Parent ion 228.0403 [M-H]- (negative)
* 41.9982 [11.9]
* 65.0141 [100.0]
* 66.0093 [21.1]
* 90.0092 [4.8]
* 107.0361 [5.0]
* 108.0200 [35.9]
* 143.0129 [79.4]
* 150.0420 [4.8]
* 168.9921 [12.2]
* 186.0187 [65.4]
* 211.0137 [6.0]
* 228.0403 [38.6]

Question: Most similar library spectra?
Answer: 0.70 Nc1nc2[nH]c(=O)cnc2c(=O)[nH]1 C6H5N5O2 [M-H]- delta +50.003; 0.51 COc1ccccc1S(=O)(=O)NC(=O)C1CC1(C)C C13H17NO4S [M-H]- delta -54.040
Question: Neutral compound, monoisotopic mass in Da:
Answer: 229.0479
Question: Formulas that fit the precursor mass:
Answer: C6H16ClN3S2 (+0.7 ppm), C6H8ClN7O (-1.3 ppm), C7H11F3NO2P (-1.6 ppm), C5H12ClN3O5 (+4.5 ppm); 8 CHNOPSFCl formulas within 5 ppm
Question: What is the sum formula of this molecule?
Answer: C6H8ClN7O
Question: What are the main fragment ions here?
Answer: 211.0137 C6H4ClN6O-, 168.9921 C5H2ClN4O-, 143.0129 C4H4ClN4-, 107.0361 C4H3N4-, 90.0092 C4N3-, 66.0093 C2N3-, 41.9982 CNO-
Question: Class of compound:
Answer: Organoheterocyclic compounds > Diazines > Pyrazines
Question: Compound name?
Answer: Amiloride
Question: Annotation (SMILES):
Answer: NC(N)=NC(=O)c1nc(Cl)c(N)nc1N
Question: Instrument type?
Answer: Orbitrap ID-X
Question: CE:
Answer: merged NCE 20/30/60
